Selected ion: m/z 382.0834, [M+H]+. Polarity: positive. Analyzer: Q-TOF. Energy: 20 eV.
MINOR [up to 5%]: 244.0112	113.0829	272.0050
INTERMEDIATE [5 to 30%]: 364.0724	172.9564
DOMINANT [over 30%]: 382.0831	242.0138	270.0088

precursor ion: C16H18Cl2N5O2+
formula: C16H17Cl2N5O2
groups: amide, benzene ring, pyrrolidine, aryl chloride
smiles: C(=O)(NCc1nncn1C)C1CCCN1C(=O)c1ccc(Cl)c(Cl)c1
